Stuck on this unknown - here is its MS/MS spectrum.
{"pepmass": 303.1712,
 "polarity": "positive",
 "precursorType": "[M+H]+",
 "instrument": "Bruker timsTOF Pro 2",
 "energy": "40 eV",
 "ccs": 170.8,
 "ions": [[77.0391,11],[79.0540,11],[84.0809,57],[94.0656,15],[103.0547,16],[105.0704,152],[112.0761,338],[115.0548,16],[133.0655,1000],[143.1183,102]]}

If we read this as [M+H]+, the neutral should be 303.1712 - 1.0073 = 302.1639 Da.
There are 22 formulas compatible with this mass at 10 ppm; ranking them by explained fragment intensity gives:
C17H22N2O3 +2.9 ppm, 100%
C10H22N8OS +0.6 ppm, 99%
C11H23N6O2P +6.3 ppm, 99%
C10H19FN8O2 +8.0 ppm, 99%
C12H20F2N6O -9.1 ppm, 99%
Parsimony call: C17H22N2O3 (+2.9 ppm, RDBE 8) beats C10H22N8OS, which covers the fragments equally but needs more heteroatom kinds.
Fragment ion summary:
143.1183 C7H15N2O+, loss of C10H8O2
133.0655 C9H9O+, loss of C8H14N2O2
112.0761 C6H10NO+, loss of C11H13NO2
105.0704 C8H9+, loss of C9H14N2O3
84.0809 C5H10N+, loss of C12H13NO3; tetrahydropyridinium (piperidine type)
Which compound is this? 1-(7-hydroxy-2,3-dihydro-1H-indene-1-carbonyl)-N-methylpiperidine-4-carboxamide, C17H22N2O3, SMILES CNC(=O)C1CCN(C(=O)C2CCc3cccc(O)c32)CC1.
